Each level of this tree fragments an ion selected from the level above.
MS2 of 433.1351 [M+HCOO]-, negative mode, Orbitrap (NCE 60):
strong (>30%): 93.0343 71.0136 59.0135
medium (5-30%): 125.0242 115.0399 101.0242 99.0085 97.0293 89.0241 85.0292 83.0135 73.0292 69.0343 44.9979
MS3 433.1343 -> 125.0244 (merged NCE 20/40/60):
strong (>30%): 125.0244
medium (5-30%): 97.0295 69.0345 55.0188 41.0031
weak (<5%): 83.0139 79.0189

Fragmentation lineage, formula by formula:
C18H25O12- -(C12H20O9)-> C6H5O3-
MolecularFormula:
C17H24O10
Class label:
Organic oxygen compounds > Organooxygen compounds > Carbohydrates and carbohydrate conjugates
Deduced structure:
c1cccc(OC2OC(COC3OCC(O)(CO)C3O)C(O)C(O)C2O)c1
